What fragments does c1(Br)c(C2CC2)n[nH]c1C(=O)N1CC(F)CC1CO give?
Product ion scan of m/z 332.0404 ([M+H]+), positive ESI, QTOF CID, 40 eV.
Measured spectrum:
over 30%: [78.047 102.072 [C5H9FN+] 212.966 [C7H6BrN2O+]]
5 to 30%: [77.039 82.065 [C5H8N+] 105.034 106.042 120.083 [C5H11FNO+] 314.030 [C12H14BrFN3O+]]
up to 5%: [80.049 [C5H6N+] 156.930]
